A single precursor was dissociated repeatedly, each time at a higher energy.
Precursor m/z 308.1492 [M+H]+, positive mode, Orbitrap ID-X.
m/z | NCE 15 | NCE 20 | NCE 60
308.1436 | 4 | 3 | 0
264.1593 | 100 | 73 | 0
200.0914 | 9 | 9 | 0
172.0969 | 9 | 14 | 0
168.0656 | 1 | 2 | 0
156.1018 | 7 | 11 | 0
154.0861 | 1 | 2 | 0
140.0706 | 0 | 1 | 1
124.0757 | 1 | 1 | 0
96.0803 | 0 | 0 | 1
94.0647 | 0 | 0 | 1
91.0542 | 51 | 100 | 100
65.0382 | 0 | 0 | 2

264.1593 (C15H22NO3+) dominates at low energy and 91.0542 (C7H7+) at high energy.
1. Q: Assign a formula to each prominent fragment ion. 264.1593 C15H22NO3+, 172.0969 C8H14NO3+, 156.1018 C8H14NO2+, 91.0542 C7H7+
2. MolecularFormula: C16H21NO5
3. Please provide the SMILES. COC(=O)C1CCC(CO)N(C(=O)OCc2ccccc2)C1
